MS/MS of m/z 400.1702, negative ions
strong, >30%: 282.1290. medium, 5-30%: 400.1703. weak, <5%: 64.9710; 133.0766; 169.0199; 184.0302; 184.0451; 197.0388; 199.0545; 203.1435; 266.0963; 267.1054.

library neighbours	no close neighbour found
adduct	[M-H]-
formula	C21H27N3O3S
smiles	CN(C)c1ccc(S(=O)(=O)NCC2CCN(C(=O)Cc3ccccc3)C2)cc1
instrument	Bruker timsTOF Pro 2
collision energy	stepped 20/40/60 eV
ccs	204.1
